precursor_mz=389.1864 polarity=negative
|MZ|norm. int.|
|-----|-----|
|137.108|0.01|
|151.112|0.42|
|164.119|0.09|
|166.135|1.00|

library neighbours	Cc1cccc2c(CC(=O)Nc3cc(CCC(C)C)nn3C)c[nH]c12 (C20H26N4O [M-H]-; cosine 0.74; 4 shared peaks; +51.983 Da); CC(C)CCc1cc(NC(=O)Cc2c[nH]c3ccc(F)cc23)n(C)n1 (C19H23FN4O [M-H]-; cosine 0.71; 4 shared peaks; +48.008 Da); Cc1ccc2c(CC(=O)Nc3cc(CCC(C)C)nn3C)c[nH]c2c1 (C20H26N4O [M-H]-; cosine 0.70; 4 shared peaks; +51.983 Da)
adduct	[M-H]-
candidate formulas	C19H27ClN6O (+0.5 ppm), C14H29F3N4O3S (+6.2 ppm), C11H28ClFN8O4 (+7.9 ppm), C15H22F4N8 (+8.5 ppm); 84 CHNOPSFCl formulas within 10 ppm
formula	C19H27ClN6O
fragments	166.135 C9H16N3-; 164.119 C9H14N3-
smiles	CC(C)CCc1cc(NC(=O)NC2CCN(c3ncccc3Cl)C2)n(C)n1
instrument	Bruker timsTOF Pro 2
collision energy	40 eV
ccs	211.0
